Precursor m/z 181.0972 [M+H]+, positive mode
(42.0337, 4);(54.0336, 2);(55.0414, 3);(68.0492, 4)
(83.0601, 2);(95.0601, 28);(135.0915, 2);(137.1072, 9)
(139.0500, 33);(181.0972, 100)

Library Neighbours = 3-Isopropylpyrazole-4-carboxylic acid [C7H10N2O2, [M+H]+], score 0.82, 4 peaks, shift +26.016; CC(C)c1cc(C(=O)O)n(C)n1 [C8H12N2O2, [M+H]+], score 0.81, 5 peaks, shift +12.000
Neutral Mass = 180.0899
Candidate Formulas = C9H12N2O2 (+0.3 ppm)
Formula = C9H12N2O2
Precursor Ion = C9H13N2O2+
Neutral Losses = CO2 (carbon dioxide) to 137.1072
Smiles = Cn1nc2c(c1C(=O)O)CCCC2
Instrument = Orbitrap ID-X
Collision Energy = stepped or merged NCE 20/45/60
